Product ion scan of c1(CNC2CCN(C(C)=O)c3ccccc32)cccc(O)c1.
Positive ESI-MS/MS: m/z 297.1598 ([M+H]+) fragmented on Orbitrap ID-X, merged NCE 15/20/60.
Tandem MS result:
m/z (Th): 105.070 115.054 117.057 130.065 132.081 133.064 156.081 174.091
Relative: 3 6 11 8 68 2 3 100
ann: [C8H9+] [C9H7+] [C8H7N+] [C9H8N+] [C9H10N+] [C9H9O+] [C11H10N+] [C11H12NO+]
